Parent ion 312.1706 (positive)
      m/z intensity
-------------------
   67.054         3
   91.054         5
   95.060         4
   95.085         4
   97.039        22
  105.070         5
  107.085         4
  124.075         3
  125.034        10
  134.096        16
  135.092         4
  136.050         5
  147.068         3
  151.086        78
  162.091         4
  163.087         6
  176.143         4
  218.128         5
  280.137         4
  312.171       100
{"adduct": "[M+H]+", "formula": "C18H21N3O2", "fragments": "163.087 C9H11N2O+; 151.086 C8H11N2O+; 134.096 C9H12N+", "rdbe": "10", "smiles": "Cc1cccc(NC(=O)Cn2cnc3c(c2=O)CCCC3)c1C", "instrument": "Orbitrap ID-X", "collision_energy": "stepped or merged NCE 20/45/60"}
